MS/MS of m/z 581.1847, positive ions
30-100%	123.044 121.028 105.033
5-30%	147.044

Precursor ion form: [M+H]+
Formulas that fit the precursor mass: C32H25F5N2O3 (-1.9 ppm), C27H32O14 (-3.1 ppm), C28H30F2O11 (+3.1 ppm), C37H31ClF2S (-5.0 ppm); 374 CHNOPSFCl formulas within 5 ppm
What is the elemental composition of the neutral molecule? C27H32O14
Proposed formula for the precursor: C27H33O14+
Top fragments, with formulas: 123.044 C7H7O2+, 121.028 C7H5O2+, 105.033 C7H5O+
Name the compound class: Organic oxygen compounds > Organooxygen compounds > Carbohydrates and carbohydrate conjugates
functional_groups: ester, phenol, alcohol, glycoside, benzene ring
Best-matching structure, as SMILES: O=C(OCC1OC(Oc2ccc(O)cc2COC(=O)C2(O)C(O)CCC(O)C2O)C(O)C(O)C1O)c1ccccc1
Instrument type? Orbitrap ID-X
Collision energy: NCE 60%
